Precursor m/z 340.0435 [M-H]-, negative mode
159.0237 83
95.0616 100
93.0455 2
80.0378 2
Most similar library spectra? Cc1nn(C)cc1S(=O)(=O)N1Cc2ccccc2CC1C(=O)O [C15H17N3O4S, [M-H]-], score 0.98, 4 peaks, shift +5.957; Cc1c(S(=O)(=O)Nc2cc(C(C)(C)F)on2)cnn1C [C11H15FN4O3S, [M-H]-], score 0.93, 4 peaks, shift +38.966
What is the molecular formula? C13H15N3O4S2
Which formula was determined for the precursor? C13H14N3O4S2-
Please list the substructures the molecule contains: carboxylic acid, sulfonamide, thiophene, pyrazole
Tentative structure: Cc1c(S(=O)(=O)N2CCc3sccc3C2C(=O)O)cnn1C
Structure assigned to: 5-[(1,5-dimethyl-1H-pyrazol-4-yl)sulfonyl]-4H,5H,6H,7H-thieno[3,2-c]pyridine-4-carboxylic acid
MS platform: Bruker timsTOF Pro 2
Which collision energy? 40 eV
CCS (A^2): 170.6
